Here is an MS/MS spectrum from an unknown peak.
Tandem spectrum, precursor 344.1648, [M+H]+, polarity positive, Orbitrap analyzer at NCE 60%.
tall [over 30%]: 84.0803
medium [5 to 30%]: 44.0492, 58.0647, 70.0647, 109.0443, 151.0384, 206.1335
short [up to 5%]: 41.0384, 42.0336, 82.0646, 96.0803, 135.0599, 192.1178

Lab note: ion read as [M+H]+, so M = 344.1648 - 1.0073 = 343.1575 Da.
Of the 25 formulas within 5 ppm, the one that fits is C20H22FNO3 (-2.5 ppm, RDBE 10).
Main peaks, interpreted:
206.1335 C13H17FN+, loss of C7H6O3
151.0384 C8H7O3+, loss of C12H16FN
109.0443 C7H6F+, loss of C13H17NO3; fluorobenzyl
84.0803 C5H10N+, loss of C15H13FO3; tetrahydropyridinium (piperidine type)
70.0647 C4H8N+, loss of C16H15FO3
58.0647 C3H8N+, loss of C17H15FO3
44.0492 C2H6N+, loss of C18H17FO3
Putative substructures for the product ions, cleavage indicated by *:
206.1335 *CC1CN(C)CCC1c1ccc(F)cc1
151.0384 *COc1ccc2c(c1)OCO2
109.0443 *C(*)c1ccc(F)cc1
70.0647 *CCN(C)C*
The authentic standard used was N-Methylparoxetine, C20H22FNO3, SMILES c1cc(OCC2CN(C)CCC2c2ccc(F)cc2)cc2c1OCO2.
WARNING: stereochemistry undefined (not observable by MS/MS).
